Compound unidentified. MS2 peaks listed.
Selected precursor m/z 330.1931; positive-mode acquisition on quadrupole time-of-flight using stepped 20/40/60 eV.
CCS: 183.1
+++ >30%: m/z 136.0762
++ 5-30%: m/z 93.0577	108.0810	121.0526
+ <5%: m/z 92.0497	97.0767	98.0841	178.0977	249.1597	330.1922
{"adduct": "[M+H]+", "formula": "C17H23N5O2", "name": "2-ethyl-1-methyl-N-[(2R,3R)-2-(1-methyl-1H-pyrazol-5-yl)-6-oxopiperidin-3-yl]-1H-pyrrole-3-carboxamide", "smiles": "CCc1c(C(=O)NC2CCC(=O)NC2c2ccnn2C)ccn1C"}
